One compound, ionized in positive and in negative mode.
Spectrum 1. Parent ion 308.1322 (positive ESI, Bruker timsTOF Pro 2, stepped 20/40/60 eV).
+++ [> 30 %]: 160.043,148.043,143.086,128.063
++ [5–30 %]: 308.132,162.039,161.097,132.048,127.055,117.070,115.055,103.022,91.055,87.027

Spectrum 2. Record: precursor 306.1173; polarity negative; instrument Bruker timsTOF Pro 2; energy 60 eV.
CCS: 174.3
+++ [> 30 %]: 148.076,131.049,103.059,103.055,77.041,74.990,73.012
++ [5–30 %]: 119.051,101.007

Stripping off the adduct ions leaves 307.1249 from 308.1322 as [M+H]+; 307.1246 from 306.1173 as [M-H]-.
Best-fit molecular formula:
C16H21NO3S
Q: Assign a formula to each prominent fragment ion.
from the [M-H]- precursor, 148.076 C9H10NO-; 131.049 C9H7O-; 103.055 C8H7-; 77.041 C6H5-; 73.012 C3H5S-
Which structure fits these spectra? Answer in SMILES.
O=C(NCC1CCOC1c1ccccc1)C1(O)CCSC1
